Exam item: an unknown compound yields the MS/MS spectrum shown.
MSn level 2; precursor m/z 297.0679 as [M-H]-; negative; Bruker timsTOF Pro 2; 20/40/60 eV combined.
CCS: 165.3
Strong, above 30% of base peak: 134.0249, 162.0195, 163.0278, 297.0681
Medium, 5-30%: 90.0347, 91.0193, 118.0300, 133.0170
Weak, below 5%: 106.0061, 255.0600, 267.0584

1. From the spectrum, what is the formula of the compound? C16H11FN2O3
2. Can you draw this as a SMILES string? c1cc(COc2cccc3c2NC(=O)CO3)cc(C#N)c1F
